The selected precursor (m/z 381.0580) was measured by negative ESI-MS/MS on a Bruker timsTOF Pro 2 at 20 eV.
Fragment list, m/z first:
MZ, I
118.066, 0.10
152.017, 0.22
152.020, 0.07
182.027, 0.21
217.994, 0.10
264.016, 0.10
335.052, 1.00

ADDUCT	[M+HCOO]-
NEUTRAL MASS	336.0602
PRECURSOR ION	C16H17N2O5S2-
FRAGMENTS	335.052 C15H15N2O3S2-, 182.027 C8H8NO2S-, 152.017 C7H6NOS-
NEUTRAL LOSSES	CH2O2 (formic acid from the adduct) to 335.052
FORMULA	C15H16N2O3S2
RDBE	9
GROUPS	amide, aniline nitrogen, sulfonamide, benzene ring, thiophene
SMILES	c1(S(=O)(=O)N2CCc3ccccc32)ccc(CNC(C)=O)s1
